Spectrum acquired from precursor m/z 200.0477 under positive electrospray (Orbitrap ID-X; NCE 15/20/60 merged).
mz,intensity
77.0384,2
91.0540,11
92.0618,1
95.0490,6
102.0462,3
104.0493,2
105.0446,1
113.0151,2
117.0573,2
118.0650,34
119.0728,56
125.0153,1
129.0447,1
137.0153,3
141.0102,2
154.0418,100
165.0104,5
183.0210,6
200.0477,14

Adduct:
[M+H]+
Which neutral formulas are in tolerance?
C9H10ClNO2 (+2.1 ppm), C5H11FNO4P (-2.8 ppm), C6H11ClFNO3 (-3.6 ppm); 4 CHNOPSFCl formulas within 5 ppm
Formula:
C9H10ClNO2
What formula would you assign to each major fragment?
183.0210 C9H8ClO2+; 154.0418 C8H9ClN+; 119.0728 C8H9N+; 118.0650 C8H8N+; 91.0540 C7H7+
Molecule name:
Fenclonine
Candidate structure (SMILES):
C(N)(Cc1ccc(Cl)cc1)C(=O)O
